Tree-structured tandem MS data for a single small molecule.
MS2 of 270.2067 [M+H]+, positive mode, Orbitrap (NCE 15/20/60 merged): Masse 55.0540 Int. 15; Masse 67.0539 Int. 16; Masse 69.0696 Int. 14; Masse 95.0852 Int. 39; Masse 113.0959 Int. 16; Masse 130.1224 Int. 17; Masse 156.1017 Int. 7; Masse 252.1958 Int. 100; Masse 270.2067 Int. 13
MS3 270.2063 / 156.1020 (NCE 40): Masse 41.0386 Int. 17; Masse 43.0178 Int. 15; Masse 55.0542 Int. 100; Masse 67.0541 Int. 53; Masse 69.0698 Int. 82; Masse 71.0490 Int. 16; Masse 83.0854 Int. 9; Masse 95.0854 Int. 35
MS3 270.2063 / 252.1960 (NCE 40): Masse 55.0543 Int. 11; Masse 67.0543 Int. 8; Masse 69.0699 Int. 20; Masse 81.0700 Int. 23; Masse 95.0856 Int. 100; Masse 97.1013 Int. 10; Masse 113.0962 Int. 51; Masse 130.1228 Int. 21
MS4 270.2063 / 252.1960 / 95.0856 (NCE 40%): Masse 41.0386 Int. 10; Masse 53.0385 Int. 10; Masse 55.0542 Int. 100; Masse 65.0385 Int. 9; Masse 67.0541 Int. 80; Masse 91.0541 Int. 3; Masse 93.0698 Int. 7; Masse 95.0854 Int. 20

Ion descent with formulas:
C15H28NO3+, minus C7H14O gives C8H14NO2+
C15H28NO3+, minus H2O gives C15H26NO2+, minus C8H15NO2 gives C7H11+
Neutral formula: C15H27NO3
Compound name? 2-(1-hydroxycyclohexyl)-N-[1-(oxan-4-yl)ethyl]acetamide
Identify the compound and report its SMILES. CC(NC(=O)CC1(O)CCCCC1)C1CCOCC1
